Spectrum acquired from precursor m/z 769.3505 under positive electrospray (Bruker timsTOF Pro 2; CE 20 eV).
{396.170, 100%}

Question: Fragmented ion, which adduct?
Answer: [2M+Na]+
Question: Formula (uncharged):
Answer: C20H24FN3O3
Question: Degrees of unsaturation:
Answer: 10
